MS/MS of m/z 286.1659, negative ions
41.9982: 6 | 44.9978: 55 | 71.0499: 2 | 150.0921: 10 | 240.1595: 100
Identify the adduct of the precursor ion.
[M+HCOO]-
How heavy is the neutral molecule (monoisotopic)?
241.1678
Possible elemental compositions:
C13H23NO3 (-0.4 ppm)
Which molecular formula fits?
C13H23NO3
What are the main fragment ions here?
240.1595 C13H22NO3-; 150.0921 C9H12NO-; 41.9982 CNO-
From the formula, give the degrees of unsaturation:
3
Give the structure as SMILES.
CC=CC=C(C)C(=O)NC(CO)C(C)(O)CC
Which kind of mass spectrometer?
Orbitrap ID-X
CE:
stepped or merged NCE 15/20/60
